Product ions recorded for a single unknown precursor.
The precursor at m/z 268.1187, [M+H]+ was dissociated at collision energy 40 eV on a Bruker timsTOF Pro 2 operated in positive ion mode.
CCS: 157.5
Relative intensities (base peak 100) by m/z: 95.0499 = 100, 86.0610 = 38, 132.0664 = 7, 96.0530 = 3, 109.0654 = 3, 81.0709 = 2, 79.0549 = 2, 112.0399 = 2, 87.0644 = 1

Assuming [M+H]+, what neutral mass results? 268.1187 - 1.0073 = 267.1114 Da.
formula_candidates=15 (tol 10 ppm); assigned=C13H17NO5; error=+2.8 ppm; rdbe=6
Proposed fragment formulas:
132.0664 C5H10NO3+, loss of C8H8O2
95.0499 C6H7O+, loss of C7H11NO4
86.0610 C4H8NO+, loss of C9H10O4
Substructure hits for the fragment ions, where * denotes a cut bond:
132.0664 *N1CCOC(C(=O)O)C1
95.0499 *Cc1ccc(C)o1
86.0610 *C1CN(*)CCO1
Thus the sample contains 4-[3-(5-methylfuran-2-yl)propanoyl]morpholine-2-carboxylic acid (C13H17NO5), drawn as Cc1ccc(CCC(=O)N2CCOC(C(=O)O)C2)o1.
